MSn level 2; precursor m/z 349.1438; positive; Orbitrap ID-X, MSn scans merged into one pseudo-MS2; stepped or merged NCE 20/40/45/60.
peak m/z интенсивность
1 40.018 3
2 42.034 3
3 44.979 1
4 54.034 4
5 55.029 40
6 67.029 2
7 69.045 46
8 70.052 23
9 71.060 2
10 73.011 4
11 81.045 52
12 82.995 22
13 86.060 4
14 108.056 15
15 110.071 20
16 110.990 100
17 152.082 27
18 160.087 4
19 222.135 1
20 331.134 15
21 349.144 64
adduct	[M+H]+
candidate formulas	C12H24ClF3N4S (+0.8 ppm), C15H20N6O2S (-0.9 ppm), C9H23Cl2FN8O (+2.7 ppm), C12H21FN6O3S (-4.2 ppm), C10H15F3N10O (-4.9 ppm); 40 CHNOPSFCl formulas within 5 ppm
formula	C15H20N6O2S
rdbe	9
smiles	C(=O)(NCc1nc(N(C)C)nc(N2CCOCC2)n1)c1ccsc1
